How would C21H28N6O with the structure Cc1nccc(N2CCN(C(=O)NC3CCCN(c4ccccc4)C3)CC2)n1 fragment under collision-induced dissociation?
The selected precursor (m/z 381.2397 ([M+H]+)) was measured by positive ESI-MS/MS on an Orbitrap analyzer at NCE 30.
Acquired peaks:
303.1622 37
203.1181 999 C12H15N2O+
179.1294 252 C9H15N4+
160.1122 123 C11H14N+
